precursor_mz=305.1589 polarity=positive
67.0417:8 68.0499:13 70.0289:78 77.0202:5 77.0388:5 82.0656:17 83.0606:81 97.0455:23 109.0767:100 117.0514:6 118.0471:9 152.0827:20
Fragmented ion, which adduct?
[M+H]+
Which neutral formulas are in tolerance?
C15H23ClF2N2 (-0.5 ppm), C13H19F3N4O (+1.7 ppm), C11H16N10O (+2.5 ppm), C15H25FO3S (+2.6 ppm), C10H23F3N4OS (-9.3 ppm); 23 CHNOPSFCl formulas within 10 ppm
Top-ranked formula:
C13H19F3N4O
Annotated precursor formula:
C13H20F3N4O+
Putative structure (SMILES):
CC(NC(=O)N1CCC(C(F)(F)F)CC1)c1cnn(C)c1
Instrument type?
Bruker timsTOF Pro 2
CE:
60 eV
CCS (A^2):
173.3
